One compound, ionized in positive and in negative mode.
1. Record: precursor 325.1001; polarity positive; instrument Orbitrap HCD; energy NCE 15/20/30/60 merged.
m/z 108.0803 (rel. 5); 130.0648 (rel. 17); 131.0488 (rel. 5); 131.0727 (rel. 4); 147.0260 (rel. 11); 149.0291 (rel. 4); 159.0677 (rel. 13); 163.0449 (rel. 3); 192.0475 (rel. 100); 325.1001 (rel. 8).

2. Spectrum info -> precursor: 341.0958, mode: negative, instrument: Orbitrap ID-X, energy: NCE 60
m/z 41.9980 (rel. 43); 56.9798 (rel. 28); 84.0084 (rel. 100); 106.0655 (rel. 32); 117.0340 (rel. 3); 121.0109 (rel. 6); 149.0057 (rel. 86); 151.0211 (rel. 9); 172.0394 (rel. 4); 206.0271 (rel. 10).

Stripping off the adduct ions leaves 342.1034 from 325.1001 as [M+H-H2O]+, 342.1031 from 341.0958 as [M-H]-.
State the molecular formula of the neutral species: C18H18N2O3S. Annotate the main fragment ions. from the [M-H]- precursor, 206.0271 C10H8NO2S-; 149.0057 C8H5OS-; 106.0655 C7H8N-; 84.0084 C3H2NO2-; 41.9980 CNO-. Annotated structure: Cc1ccccc1NC(=O)NCC(O)c1ccc(-c2ccco2)s1.
